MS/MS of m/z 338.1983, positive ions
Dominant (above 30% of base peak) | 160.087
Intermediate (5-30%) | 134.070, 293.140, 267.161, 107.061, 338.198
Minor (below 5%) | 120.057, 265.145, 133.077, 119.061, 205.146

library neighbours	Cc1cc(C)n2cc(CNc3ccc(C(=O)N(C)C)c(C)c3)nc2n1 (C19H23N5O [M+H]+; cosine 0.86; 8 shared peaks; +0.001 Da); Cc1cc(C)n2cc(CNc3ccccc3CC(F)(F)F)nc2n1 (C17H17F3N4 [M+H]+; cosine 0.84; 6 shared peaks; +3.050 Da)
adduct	[M+H]+
candidate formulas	C11H25ClFN9 (+1.4 ppm), C19H23N5O (+2.3 ppm), C18H28ClN3O (-3.2 ppm), C15H29ClFN3O2 (-6.6 ppm); 22 CHNOPSFCl formulas within 10 ppm
formula	C19H23N5O
fragments	293.140 C17H17N4O+, 267.161 C16H19N4+, 160.087 C9H10N3+, 134.070 C7H8N3+
smiles	CCNC(=O)c1ccc(NCc2cn3c(C)cc(C)nc3n2)c(C)c1
instrument	Bruker timsTOF Pro 2
collision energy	stepped 20/40/60 eV
ccs	193.3
